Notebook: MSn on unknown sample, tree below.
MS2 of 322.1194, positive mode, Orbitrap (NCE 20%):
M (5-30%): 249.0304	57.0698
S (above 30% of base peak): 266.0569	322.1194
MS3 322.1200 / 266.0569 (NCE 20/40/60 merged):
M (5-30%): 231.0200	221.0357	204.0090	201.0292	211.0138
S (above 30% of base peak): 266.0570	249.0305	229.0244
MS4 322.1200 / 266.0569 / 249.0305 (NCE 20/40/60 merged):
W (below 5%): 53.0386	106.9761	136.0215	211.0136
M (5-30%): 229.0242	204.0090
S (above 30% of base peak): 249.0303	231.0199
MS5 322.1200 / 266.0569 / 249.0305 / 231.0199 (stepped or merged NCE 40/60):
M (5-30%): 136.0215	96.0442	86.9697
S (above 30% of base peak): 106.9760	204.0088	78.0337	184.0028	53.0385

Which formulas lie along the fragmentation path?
C13H19F3N3OS+, minus C4H8 gives C9H11F3N3OS+, minus H3N gives C9H8F3N2OS+, minus H2O gives C9H6F3N2S+
Question: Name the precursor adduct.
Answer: [M+H]+
Question: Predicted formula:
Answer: C13H18F3N3OS
Question: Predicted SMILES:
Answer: CC(C)(C)NC(=O)C1CCN(c2nc(C(F)(F)F)cs2)C1
Question: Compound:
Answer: N-tert-butyl-1-[4-(trifluoromethyl)-1,3-thiazol-2-yl]pyrrolidine-3-carboxamide
